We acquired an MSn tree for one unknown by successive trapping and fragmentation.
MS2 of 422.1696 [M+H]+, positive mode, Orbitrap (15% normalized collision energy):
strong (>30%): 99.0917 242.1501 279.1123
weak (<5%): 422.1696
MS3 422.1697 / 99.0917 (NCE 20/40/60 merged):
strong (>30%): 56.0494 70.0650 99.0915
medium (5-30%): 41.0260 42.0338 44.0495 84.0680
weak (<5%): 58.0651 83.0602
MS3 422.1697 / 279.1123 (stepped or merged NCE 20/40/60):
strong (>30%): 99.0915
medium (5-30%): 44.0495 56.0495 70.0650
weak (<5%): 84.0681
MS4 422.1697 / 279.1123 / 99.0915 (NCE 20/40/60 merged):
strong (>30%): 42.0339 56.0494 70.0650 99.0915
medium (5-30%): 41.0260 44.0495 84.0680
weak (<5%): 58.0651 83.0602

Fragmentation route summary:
C18H25ClN7O3+, minus C13H14ClN5O3 gives C5H11N2+
C18H25ClN7O3+, minus C6H9NO3 gives C12H16ClN6+, minus C7H5ClN4 gives C5H11N2+
{"formula": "C18H24ClN7O3", "smiles": "CCOC(=O)CCNC(=O)N1CCN(Cc2nnnn2-c2ccc(Cl)cc2)CC1"}
